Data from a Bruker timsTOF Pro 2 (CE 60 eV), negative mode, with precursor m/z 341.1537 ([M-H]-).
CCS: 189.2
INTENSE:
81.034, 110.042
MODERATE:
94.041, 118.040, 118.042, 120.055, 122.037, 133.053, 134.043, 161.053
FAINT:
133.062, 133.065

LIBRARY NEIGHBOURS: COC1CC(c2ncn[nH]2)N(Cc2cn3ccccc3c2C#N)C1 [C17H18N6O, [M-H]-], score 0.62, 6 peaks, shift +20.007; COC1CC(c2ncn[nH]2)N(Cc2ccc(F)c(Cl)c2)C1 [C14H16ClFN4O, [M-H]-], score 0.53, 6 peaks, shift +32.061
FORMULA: C17H19FN6O
FRAGMENTS: 161.053 C9H6FN2-, 122.037 C5H4N3O-, 118.040 C6H4N3-, 94.041 C4H4N3-, 81.034 C5H5O-
RDBE: 11
SMILES: COC1CC(c2ncn[nH]2)N(Cc2ccn(-c3ccc(F)cc3)n2)C1
